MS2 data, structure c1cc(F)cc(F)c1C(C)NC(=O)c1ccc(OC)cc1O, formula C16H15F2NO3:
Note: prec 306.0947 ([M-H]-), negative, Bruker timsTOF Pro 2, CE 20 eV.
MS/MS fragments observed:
306.0947 (100, C16H14F2NO3-), 148.0401 (84, C8H6NO2-), 268.0779 (60, C16H11FNO2-), 286.0884 (29, C16H13FNO3-), 253.0542 (4, C15H8FNO2-), 149.0604 (4, C9H9O2-), 133.0163 (4, C7H3NO2-), 291.0706 (3, C15H11F2NO3-), 136.0174 (3)
